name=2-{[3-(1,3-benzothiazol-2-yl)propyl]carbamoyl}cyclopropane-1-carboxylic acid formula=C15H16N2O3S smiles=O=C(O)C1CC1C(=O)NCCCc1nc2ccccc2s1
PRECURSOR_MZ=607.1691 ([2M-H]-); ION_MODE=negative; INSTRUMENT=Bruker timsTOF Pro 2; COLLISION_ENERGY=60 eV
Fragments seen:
>30% | 84.0448,191.0649,259.0912,303.0810
<5% | 124.0776,134.0066,148.0227
CCS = 232.1
